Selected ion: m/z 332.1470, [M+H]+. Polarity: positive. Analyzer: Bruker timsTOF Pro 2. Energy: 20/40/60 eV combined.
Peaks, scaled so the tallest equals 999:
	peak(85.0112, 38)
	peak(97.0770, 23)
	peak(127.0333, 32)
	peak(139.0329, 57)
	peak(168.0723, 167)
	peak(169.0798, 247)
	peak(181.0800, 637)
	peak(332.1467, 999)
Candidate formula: C14H25N3O2S2. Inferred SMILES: CCC(C)CS(=O)(=O)NCCc1csc(N2CCCC2)n1. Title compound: 2-methyl-N-{2-[2-(pyrrolidin-1-yl)-1,3-thiazol-4-yl]ethyl}butane-1-sulfonamide.
